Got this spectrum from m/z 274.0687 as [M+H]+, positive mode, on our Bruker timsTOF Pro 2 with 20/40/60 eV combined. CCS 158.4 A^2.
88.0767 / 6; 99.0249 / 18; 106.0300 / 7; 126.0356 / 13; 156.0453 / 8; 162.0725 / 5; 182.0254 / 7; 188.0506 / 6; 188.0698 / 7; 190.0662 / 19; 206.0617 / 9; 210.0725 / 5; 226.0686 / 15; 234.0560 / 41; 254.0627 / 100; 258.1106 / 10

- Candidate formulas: C7H16NO8P (+0.3 ppm), C12H10F3NO3 (+0.5 ppm), C10H15N3O2S2 (+3.1 ppm), C15H12FNOS (-3.4 ppm), C9H11F4NO4 (-3.7 ppm); 33 CHNOPSFCl formulas within 10 ppm
- Molecular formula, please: C12H10F3NO3
- Main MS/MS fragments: 254.0627 C12H10F2NO3+, 234.0560 C12H9FNO3+, 206.0617 C11H9FNO2+, 190.0662 C11H9FNO+, 156.0453 C7H7FNO2+
- Best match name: 4-(3,3-difluorocyclobutaneamido)-3-fluorobenzoic acid
- Molecular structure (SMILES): O=C(O)c1ccc(NC(=O)C2CC(F)(F)C2)c(F)c1
